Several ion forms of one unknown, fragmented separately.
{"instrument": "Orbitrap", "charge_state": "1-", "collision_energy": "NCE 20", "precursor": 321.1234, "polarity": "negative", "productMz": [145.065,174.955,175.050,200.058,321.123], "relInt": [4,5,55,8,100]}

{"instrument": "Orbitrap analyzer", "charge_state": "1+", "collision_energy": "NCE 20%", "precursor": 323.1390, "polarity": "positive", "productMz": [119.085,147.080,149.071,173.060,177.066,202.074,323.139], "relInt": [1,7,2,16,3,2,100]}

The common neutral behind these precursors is 322.1307 from 321.1234 as [M-H]-, 322.1317 from 323.1390 as [M+H]+.
FORMULA	C19H18N2O3
FRAGMENTS	from the [M-H]- precursor, 175.050 C9H7N2O2-; 145.065 C10H9O-
SMILES	CC(=O)Nc1ccc(NC(=O)c2oc3ccc(C)cc3c2C)cc1
